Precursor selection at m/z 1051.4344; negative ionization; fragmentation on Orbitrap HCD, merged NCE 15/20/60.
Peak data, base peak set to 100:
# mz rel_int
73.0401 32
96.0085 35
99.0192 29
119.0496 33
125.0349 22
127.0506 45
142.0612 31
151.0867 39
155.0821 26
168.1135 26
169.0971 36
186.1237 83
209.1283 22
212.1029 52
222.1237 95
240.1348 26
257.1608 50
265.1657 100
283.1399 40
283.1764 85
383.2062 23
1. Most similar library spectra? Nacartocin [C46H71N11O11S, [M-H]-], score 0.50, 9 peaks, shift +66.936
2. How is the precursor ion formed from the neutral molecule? [M+HCOO]-
3. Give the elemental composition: C43H66N12O12S2
4. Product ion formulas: 240.1348 C11H18N3O3-, 168.1135 C8H14N3O-, 73.0401 C2H5N2O-
5. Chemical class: Organic acids and derivatives > Carboxylic acids and derivatives > Amino acids, peptides, and analogues
6. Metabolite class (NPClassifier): Amino acids and Peptides; Oligopeptides
7. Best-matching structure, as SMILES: CCC(C)C1NC(=O)C(Cc2ccc(O)cc2)NC(=O)C(N)CSSCC(C(=O)N2CCCC2C(=O)NC(CC(C)C)C(=O)NCC(N)=O)NC(=O)C(CC(N)=O)NC(=O)C(CCC(N)=O)NC1=O
8. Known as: oxystin
9. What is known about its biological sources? Oxystelma esculentum
